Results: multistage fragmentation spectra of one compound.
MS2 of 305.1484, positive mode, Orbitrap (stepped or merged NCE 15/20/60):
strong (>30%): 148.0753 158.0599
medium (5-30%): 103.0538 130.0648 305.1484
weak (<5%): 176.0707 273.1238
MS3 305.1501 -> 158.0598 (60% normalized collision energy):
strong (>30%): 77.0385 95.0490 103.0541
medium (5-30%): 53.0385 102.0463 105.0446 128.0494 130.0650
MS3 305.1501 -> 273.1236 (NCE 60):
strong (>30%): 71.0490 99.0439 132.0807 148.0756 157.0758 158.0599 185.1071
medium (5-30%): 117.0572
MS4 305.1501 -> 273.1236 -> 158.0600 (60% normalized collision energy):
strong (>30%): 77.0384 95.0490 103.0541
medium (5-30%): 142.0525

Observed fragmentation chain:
C16H21N2O4+ -(C6H13NO3)-> C10H8NO+
C16H21N2O4+ -(CH4O)-> C15H17N2O3+ -(C5H9NO2)-> C10H8NO+
Precursor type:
[M+H]+
Based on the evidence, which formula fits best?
C16H20N2O4
Resolved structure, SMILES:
COCC(C)(CC(=O)O)NC(=O)c1cccc2c1ccn2C
